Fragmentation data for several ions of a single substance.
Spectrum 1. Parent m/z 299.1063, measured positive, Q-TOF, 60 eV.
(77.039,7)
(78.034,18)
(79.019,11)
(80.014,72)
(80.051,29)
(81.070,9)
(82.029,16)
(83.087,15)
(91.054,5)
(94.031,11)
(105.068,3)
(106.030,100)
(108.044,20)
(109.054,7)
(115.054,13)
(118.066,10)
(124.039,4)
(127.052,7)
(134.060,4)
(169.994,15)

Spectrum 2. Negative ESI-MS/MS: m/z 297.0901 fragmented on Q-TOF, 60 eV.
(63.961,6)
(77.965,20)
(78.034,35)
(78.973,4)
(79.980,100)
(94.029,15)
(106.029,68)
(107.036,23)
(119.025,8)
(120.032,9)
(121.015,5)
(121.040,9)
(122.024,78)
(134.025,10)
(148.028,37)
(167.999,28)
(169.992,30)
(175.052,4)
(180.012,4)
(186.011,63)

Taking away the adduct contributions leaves 298.0990 from 299.1063 as [M+H]+; 298.0974 from 297.0901 as [M-H]-.
Q: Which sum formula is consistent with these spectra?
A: C13H18N2O4S
Q: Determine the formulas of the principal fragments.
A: from the [M+H]+ precursor, 108.044 C6H6NO+, 106.030 C6H4NO+, 82.029 C4H4NO+, 80.051 C5H6N+, 78.034 C5H4N+
Q: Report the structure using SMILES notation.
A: CC(=C)CC(C)C(=O)Nc1ccc(O)c(S(N)(=O)=O)c1
Q: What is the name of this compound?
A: N-(4-hydroxy-3-sulfamoylphenyl)-2,4-dimethylpent-4-enamide
